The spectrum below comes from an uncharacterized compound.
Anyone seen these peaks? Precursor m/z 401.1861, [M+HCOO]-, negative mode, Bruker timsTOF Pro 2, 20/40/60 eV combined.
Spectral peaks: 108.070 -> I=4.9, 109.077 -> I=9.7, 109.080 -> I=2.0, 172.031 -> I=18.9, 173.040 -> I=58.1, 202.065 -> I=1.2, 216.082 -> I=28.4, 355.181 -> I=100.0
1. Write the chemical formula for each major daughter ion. 355.181 C16H27N4O3S-; 109.077 C6H9N2-; 108.070 C6H8N2-
2. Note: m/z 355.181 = C16H27N4O3S-
3. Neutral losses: CH2O2 (formic acid from the adduct) to 355.181
4. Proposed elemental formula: C16H28N4O3S
5. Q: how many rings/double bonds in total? 5
6. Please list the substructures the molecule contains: amide, sulfonamide, pyrazole
7. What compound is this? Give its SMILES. Cc1nn(CC(=O)NCC2CCCCC2)c(C)c1S(=O)(=O)N(C)C
8. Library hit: N-(cyclohexylmethyl)-2-[4-(dimethylsulfamoyl)-3,5-dimethyl-1H-pyrazol-1-yl]acetamide
